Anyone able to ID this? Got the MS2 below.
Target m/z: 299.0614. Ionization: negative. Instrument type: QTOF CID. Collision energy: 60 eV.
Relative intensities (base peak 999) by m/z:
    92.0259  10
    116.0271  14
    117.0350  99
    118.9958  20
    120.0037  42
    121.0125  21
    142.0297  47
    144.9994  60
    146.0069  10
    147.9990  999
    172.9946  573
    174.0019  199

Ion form [M-H]-; neutral M computed as 299.0614 + 1.0073 = 300.0687.
formula_candidates=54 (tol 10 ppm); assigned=C14H12N4O2S; error=+1.9 ppm; rdbe=11
What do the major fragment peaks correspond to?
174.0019 C9H4NOS-, loss of C5H7N3O
147.9990 C6H2N3S-, loss of C8H9NO2
144.9994 C8H3NS-, loss of C6H8N3O2
Fragment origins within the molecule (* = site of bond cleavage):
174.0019 *c1nc(-c2ccc(O)c(*)c2)cs1
147.9990 *c1csc(-c2cnn(*)c2)n1
The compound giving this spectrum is 2-hydroxy-5-[2-(1-methyl-1H-pyrazol-4-yl)-1,3-thiazol-4-yl]benzamide, C14H12N4O2S, SMILES c1cc(-c2csc(-c3cnn(C)c3)n2)cc(C(N)=O)c1O.
